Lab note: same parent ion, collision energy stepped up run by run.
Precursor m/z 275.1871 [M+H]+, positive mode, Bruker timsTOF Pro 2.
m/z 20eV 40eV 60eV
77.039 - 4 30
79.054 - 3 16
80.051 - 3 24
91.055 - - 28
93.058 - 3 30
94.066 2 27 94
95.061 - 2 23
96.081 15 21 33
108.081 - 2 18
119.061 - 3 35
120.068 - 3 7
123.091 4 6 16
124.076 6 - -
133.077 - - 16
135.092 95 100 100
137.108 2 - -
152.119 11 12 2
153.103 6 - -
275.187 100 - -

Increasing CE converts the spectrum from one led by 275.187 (C15H23N4O+) to one led by 135.092 (C8H11N2+).
Can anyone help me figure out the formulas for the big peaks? 152.119 C8H14N3+; 135.092 C8H11N2+; 133.077 C8H9N2+; 123.091 C7H11N2+; 119.061 C7H7N2+; 108.081 C7H10N+; 96.081 C6H10N+; 95.061 C5H7N2+. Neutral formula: C15H22N4O. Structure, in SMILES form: C1CC2(C(=O)NCc3cc(C4CC4)nn3C)CNCC12.
